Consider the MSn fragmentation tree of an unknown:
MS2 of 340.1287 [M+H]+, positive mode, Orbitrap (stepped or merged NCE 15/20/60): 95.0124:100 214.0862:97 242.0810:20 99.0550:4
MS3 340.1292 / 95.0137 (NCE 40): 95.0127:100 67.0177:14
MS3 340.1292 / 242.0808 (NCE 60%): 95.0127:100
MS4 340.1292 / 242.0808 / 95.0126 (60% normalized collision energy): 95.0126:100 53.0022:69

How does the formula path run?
C18H18N3O4+, minus C13H15N3O2 gives C5H3O2+
C18H18N3O4+, minus C4H6N2O gives C14H12NO3+, minus C9H9NO gives C5H3O2+
- State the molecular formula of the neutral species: C18H17N3O4
- SMILES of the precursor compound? C(Cc1ccccc1)(NC(=O)c1ccco1)C(=O)Nc1cc(C)on1
